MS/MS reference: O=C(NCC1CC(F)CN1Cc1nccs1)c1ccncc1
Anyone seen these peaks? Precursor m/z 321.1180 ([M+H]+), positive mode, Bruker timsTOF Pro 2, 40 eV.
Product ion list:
94.0656/831
98.0063/337
106.0291/647
114.0716/1000
207.0933/200
216.1135/114
236.1196/657
Ion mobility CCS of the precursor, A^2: 171.8
